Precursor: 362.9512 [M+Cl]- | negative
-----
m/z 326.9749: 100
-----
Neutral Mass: 327.9821
Formula: C10H9IN4O
Groups: amide, pyridine, pyrazole
Smiles: O=C(NCc1ccccn1)c1[nH]ncc1I
Name: 4-iodo-N-(2-pyridinylmethyl)-1H-pyrazole-3-carboxamide
Instrument: Orbitrap ID-X
Collision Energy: NCE 15%
